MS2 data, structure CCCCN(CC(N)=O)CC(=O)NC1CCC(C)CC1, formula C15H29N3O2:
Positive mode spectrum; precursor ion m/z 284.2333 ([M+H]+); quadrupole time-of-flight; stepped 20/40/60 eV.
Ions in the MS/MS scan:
(86.096; 219) (C5H12N+)|(97.101; 54) (C7H13+)|(101.071; 134) (C4H9N2O+)|(126.128; 225) (C8H16N+)|(143.118; 418) (C7H15N2O+)|(197.165; 69) (C11H21N2O+)|(239.212; 999) (C14H27N2O+)|(284.234; 205) (C15H30N3O2+)
CCS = 178.9
